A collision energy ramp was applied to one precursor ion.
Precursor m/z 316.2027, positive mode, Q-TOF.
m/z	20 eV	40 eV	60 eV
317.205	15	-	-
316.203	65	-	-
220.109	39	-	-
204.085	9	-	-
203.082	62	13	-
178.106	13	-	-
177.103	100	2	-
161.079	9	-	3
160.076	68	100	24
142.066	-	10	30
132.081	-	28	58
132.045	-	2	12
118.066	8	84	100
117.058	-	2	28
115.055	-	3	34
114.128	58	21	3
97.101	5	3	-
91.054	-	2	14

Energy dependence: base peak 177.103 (C10H13N2O+) at low CE -> 118.066 (C8H8N+) at high CE.
Question: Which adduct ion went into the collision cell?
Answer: [M+H]+
Question: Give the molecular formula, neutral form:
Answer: C18H25N3O2
Question: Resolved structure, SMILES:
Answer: CCCC1(CNC(=O)NCC2CC(=O)Nc3ccccc32)CC1
